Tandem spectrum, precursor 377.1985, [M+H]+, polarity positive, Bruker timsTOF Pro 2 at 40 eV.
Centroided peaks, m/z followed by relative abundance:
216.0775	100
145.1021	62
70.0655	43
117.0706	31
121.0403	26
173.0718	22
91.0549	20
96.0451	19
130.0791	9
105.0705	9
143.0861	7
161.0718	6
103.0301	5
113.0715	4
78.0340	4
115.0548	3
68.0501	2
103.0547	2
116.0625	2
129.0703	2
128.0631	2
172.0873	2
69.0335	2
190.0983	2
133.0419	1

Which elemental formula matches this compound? C22H24N4O2. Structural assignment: N#Cc1ccc(OC2CCN(C(=O)NCC3(Cc4ccccc4)CC3)C2)nc1.
